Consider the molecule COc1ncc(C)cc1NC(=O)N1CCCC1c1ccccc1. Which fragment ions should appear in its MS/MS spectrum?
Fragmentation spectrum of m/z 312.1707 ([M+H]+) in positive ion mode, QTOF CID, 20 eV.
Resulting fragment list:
| m/z | rel. int. | ion |
|---|---|---|
| 131.086 | 13 | C10H11+ |
| 148.113 | 30 | C10H14N+ |
| 165.067 | 100 | C8H9N2O2+ |
| 174.092 | 2 | C11H12NO+ |
| 312.171 | 58 | C18H22N3O2+ |
CCS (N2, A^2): 174.2
